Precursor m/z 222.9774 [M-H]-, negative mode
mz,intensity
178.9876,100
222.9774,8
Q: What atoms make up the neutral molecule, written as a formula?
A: C8H4ClF3O2
Q: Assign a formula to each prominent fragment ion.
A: 178.9876 C7H3ClF3-
Q: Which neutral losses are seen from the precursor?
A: CO2 (carbon dioxide) to 178.9876
Q: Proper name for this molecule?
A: 4-Chloro-2-(trifluoromethyl)benzoic acid
Q: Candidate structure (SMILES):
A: O=C(O)c1ccc(Cl)cc1C(F)(F)F
Q: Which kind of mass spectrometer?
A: Orbitrap ID-X
Q: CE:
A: merged NCE 15/20/60
